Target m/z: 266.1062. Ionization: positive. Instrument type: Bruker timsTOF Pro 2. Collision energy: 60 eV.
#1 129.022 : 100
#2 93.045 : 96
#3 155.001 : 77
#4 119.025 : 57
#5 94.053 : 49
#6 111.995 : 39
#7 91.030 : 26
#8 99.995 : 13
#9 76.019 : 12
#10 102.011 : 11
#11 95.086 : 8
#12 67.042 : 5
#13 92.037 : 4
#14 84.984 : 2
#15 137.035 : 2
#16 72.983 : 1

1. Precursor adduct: [M+H]+
2. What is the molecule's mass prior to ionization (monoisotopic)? 265.0982
3. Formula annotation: C13H16ClN3O
4. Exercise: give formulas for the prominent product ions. 155.001 C6H4ClN2O+, 129.022 C5H6ClN2+, 119.025 C6H3N2O+, 111.995 C5H3ClN+, 94.053 C5H6N2+, 93.045 C5H5N2+, 91.030 C5H3N2+, 76.019 C5H2N+
5. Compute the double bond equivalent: 7
6. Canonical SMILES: O=C(Nc1cncc(Cl)c1)NC12CCC(CC1)C2
7. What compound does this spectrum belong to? 3-{bicyclo[2.2.1]heptan-1-yl}-1-(5-chloropyridin-3-yl)urea
